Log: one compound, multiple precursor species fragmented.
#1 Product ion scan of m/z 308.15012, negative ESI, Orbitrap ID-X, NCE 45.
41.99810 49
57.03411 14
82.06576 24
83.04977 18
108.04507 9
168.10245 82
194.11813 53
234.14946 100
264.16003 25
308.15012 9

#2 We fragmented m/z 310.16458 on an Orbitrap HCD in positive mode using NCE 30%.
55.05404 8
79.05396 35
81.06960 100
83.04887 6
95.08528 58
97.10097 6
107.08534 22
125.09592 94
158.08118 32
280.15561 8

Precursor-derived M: 309.1574 from 308.15012 as [M-H]-; 309.1573 from 310.16458 as [M+H]+.
Q: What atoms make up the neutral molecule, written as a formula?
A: C16H23NO5
Q: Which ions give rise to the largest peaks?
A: from the [M+H]+ precursor, 158.08118 C7H12NO3+, 125.09592 C8H13O+, 95.08528 C7H11+, 81.06960 C6H9+, 79.05396 C6H7+
Q: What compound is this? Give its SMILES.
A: O=C(O)C12COCC1CN(C(=O)C1(C3CC3)CCOCC1)C2
